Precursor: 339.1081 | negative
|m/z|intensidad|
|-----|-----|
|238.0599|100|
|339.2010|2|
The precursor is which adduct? [M-H]-
Which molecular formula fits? C15H15F3N4O2
Assign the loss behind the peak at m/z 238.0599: C4H7NO2
SMILES: CC(CO)NC(=O)Nc1cnc(-c2cccc(C(F)(F)F)c2)cn1
Instrument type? Orbitrap ID-X
CE: 20% (normalized)
